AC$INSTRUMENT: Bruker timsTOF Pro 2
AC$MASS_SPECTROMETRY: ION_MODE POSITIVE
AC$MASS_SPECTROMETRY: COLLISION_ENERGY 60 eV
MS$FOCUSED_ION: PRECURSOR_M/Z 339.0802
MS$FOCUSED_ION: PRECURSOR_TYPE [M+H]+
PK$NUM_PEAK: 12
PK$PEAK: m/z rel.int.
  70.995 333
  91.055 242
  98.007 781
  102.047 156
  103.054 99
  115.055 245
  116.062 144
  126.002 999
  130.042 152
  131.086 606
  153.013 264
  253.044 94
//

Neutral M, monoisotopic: 338.0725
Q: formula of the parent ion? C18H15N2O3S+
Assigned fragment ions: 153.013 C6H5N2OS+, 131.086 C10H11+, 115.055 C9H7+
Neutral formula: C18H14N2O3S
Which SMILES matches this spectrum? CCCc1cc(=O)oc2cc(Oc3ncnc4ccsc34)ccc12
